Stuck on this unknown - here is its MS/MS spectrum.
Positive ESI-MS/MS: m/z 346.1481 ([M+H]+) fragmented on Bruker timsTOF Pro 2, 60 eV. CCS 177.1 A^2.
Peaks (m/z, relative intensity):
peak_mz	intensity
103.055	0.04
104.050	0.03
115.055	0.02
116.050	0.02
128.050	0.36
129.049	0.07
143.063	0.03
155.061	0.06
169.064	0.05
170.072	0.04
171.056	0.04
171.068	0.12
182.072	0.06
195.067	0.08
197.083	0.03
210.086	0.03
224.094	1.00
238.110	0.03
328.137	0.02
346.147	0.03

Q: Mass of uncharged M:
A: 345.1401
Q: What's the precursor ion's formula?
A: C17H18F2N5O+
Q: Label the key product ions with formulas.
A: 224.094 C12H10N5+, 128.050 C6H7FNO+, 103.055 C5H8FO+
Q: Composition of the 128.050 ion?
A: C6H7FNO+
Q: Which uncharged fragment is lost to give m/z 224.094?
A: C5H8F2O
Q: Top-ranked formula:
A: C17H17F2N5O
Q: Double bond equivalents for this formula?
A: 11
Q: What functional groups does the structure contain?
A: alcohol; aniline nitrogen; benzene ring; piperidine; pyrimidine
Q: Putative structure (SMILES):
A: OCC1CN(c2cc(-c3ccccc3)nc3ncnn23)CCC1(F)F
